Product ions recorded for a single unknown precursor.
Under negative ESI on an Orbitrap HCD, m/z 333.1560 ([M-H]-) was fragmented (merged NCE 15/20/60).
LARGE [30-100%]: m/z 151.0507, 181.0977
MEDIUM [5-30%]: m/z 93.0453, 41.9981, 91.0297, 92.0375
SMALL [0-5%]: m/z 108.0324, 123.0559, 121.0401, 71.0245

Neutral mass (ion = [M-H]-): 333.1560 + 1.0073 = 334.1633 Da.
Within 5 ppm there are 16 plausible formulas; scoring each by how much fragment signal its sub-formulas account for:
C11H23ClN8O2 +0.1 ppm, 100%
C10H23N8O3P +0.6 ppm, 100%
C16H22N4O4 -2.5 ppm, 100%
Coverage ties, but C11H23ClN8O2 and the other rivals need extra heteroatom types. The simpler C16H22N4O4 is right (-2.5 ppm; RDBE 8).
Fragment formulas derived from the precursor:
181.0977 C9H13N2O2-, loss of C7H8N2O2
151.0507 C7H7N2O2-, loss of C9H14N2O2
108.0324 C5H4N2O-, loss of C11H17N2O3
93.0453 C5H5N2-, loss of C11H16N2O4
92.0375 C5H4N2-, loss of C11H17N2O4
91.0297 C5H3N2-, loss of C11H18N2O4
41.9981 CNO-, loss of C15H21N3O3; cyanate
Match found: C16H22N4O4 / C(N)(=O)C1(NCC(=O)Nc2cccc(C(=O)OC)n2)CCCCC1
